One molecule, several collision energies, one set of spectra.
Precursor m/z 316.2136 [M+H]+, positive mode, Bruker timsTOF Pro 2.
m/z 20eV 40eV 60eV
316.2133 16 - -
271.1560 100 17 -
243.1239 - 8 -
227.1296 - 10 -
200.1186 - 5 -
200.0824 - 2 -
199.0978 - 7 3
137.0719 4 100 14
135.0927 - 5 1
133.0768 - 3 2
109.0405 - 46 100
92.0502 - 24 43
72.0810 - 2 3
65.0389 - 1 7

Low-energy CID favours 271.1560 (C15H19N4O+), whereas high-energy CID favours 109.0405 (C5H5N2O+).
1. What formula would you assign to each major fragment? 271.1560 C15H19N4O+; 137.0719 C7H9N2O+; 109.0405 C5H5N2O+; 92.0502 C6H6N+
2. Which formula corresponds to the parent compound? C17H25N5O
3. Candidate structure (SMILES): CCn1nc(C)cc1C(=O)N(CCN(C)C)Cc1ccccn1
